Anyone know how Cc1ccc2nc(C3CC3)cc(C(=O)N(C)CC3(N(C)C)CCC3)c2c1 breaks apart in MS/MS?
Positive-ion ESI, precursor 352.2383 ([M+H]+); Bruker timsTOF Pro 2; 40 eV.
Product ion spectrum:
84.081 3
98.097 3
112.113 5
167.074 12
181.090 3
182.097 100
210.092 79
250.160 4
251.157 2
307.182 12
CCS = 194.6
